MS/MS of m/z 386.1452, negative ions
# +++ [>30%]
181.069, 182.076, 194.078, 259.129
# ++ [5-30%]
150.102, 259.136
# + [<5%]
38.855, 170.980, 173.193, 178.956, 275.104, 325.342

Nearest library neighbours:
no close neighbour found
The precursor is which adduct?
[M-H]-
Molecular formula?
C19H22FN5OS
Annotated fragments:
182.076 C8H12N3S-, 150.102 C8H12N3-
Tentative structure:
N#CCCN(C(=O)CSc1nnc(CC2CCCC2)[nH]1)c1ccc(F)cc1
Instrument:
Bruker timsTOF Pro 2
Collision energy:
60 eV
Collision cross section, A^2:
199.5
